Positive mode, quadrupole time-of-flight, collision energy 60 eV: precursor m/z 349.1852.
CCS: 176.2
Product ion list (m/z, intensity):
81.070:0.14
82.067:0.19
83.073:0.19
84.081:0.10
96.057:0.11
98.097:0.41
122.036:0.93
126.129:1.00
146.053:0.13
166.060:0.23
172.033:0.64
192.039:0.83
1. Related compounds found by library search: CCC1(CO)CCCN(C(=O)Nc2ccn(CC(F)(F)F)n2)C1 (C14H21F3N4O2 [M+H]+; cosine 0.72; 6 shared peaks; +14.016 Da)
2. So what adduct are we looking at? [M+H]+
3. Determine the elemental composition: C15H23F3N4O2
4. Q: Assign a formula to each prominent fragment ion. 192.039 C6H5F3N3O+, 166.060 C5H7F3N3+, 126.129 C8H16N+, 98.097 C6H12N+, 82.067 C5H8N+
5. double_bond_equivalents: 5
6. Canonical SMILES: CCCC1(COC)CCCN1C(=O)Nc1ccn(CC(F)(F)F)n1
